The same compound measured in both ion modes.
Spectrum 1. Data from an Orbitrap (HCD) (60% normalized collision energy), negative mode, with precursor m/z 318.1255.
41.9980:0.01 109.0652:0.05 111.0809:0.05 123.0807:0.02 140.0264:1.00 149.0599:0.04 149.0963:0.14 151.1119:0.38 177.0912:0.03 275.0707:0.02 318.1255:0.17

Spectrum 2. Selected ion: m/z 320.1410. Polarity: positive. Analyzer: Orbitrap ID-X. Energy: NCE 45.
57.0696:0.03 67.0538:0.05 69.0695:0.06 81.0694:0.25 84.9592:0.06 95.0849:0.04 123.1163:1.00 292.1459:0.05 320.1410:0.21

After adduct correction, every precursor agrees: 319.1328 from 318.1255 as [M-H]-, 319.1337 from 320.1410 as [M+H]+.
1. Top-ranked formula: C18H22ClNO2
2. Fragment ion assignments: from the [M+H]+ precursor, 292.1459 C17H23ClNO+, 123.1163 C9H15+, 81.0694 C6H9+, 69.0695 C5H9+, 67.0538 C5H7+
3. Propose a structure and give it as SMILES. Cc1ccc(NC(=O)C23CCC(C)(C(=O)C2)C3(C)C)cc1Cl
4. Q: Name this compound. N-(3-chloro-4-methylphenyl)-4,7,7-trimethyl-3-oxobicyclo[2.2.1]heptane-1-carboxamide
